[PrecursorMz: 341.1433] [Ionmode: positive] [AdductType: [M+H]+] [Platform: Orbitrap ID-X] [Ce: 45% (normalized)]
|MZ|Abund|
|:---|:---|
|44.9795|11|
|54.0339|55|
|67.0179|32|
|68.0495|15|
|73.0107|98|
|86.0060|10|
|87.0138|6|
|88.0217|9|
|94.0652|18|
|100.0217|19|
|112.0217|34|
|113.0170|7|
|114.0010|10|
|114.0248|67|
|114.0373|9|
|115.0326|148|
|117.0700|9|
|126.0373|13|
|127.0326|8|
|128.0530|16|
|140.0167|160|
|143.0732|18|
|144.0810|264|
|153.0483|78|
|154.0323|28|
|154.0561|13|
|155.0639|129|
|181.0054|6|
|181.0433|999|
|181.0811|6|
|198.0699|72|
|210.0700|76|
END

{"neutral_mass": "340.1358", "formula": "C18H20N4OS", "groups": "amide, aniline nitrogen, benzene ring, indole, thiazole", "smiles": "Cc1nc(NC2CC2)sc1C(=O)NCCc1c[nH]c2ccccc12"}
